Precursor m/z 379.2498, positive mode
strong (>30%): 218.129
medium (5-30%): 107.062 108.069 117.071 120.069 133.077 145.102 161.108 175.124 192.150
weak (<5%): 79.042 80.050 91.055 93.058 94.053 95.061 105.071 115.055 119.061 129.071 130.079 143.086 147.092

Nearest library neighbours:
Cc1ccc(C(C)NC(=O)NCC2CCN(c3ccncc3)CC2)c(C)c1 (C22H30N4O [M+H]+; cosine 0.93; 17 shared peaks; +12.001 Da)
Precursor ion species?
[M+H]+
Formulas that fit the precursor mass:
C20H39FOS2 (-0.3 ppm), C23H30N4O (+1.5 ppm), C21H35N2O2P (-2.9 ppm); 29 CHNOPSFCl formulas within 10 ppm
So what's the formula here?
C23H30N4O
Assign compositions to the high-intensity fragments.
218.129 C12H16N3O+, 192.150 C11H18N3+, 175.124 C11H15N2+, 161.108 C10H13N2+, 145.102 C11H13+, 117.071 C9H9+, 108.069 C6H8N2+, 107.062 C6H7N2+
Determine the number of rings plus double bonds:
11
Structure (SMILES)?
CC1(C)CC(NC(=O)NCC2CCN(c3ccncc3)CC2)c2ccccc21
Instrument:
Bruker timsTOF Pro 2
Which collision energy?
60 eV
Collision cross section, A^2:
201.5
